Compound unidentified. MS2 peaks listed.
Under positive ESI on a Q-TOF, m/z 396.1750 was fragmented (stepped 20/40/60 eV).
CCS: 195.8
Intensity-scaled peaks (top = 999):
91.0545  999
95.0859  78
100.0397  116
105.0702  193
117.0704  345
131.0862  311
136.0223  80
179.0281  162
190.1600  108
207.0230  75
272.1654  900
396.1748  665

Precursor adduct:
[M+H]+
What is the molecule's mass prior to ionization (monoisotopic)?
395.1667
Ion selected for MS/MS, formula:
C22H26N3O2S+
Major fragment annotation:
179.0281 C8H7N2OS+, 131.0862 C10H11+, 117.0704 C9H9+, 105.0702 C8H9+, 91.0545 C7H7+
Neutral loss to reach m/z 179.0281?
C14H19NO
Neutral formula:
C22H25N3O2S
Rings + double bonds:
12
Which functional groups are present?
amide; benzene ring; pyrrolidine; thiophene
Can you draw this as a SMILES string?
CCC(c1ccccc1)C1CCCN1C(=O)CCc1nc(-c2cccs2)no1
